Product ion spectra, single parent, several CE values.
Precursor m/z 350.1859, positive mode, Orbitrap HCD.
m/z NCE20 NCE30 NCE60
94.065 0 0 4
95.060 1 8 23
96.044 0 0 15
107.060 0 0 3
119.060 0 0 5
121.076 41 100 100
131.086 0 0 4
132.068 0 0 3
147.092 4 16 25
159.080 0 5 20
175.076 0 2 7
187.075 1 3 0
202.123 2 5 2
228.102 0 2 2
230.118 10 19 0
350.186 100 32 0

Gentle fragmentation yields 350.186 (C21H24N3O2+) as the main ion, while stronger fragmentation makes 121.076 (C7H9N2+) the main ion.
{"adduct": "[M+H]+", "fragments": "230.118 C14H16NO2+; 159.080 C11H11O+; 147.092 C9H11N2+; 121.076 C7H9N2+; 95.060 C5H7N2+", "formula": "C21H23N3O2", "class": "Organoheterocyclic compounds / Diazinanes", "smiles": "Cc1cc(C)c2c(CN3CCN(c4ccccn4)CC3)cc(=O)oc2c1", "name": "5,7-dimethyl-4-{[4-(pyridin-2-yl)piperazin-1-yl]methyl}-2H-chromen-2-one"}
